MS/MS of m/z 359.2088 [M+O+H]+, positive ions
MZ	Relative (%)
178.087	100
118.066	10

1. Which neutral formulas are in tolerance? C19H26N4O2 (+3.0 ppm), C14H32FN2O4P (-5.2 ppm), C16H32F2O3S (+7.6 ppm); 32 CHNOPSFCl formulas within 10 ppm
2. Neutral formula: C19H26N4O2
3. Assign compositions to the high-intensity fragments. 178.087 C10H12NO2+, 118.066 C8H8N+
4. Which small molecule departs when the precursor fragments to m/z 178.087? C9H15N3O
5. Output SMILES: CC1=CCN(C(=O)C2CCC(=O)N(C3CC3)C2c2ccnn2C)CC1
6. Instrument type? Bruker timsTOF Pro 2
7. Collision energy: 40 eV
8. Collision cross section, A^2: 193.1
